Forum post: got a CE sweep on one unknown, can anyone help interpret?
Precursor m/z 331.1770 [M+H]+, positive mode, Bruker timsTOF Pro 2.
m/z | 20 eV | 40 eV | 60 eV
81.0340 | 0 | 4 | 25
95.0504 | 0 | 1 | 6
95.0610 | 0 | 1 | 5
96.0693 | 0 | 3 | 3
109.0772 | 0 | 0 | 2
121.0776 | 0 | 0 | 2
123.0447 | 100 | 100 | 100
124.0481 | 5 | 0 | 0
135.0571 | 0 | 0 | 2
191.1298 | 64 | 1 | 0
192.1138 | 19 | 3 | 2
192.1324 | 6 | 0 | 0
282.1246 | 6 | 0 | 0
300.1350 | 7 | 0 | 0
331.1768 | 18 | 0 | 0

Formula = C17H22N4O3
Smiles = Cc1cc(C(=O)NC2CCC(=O)N(C)C2c2ccnn2C)c(C)o1
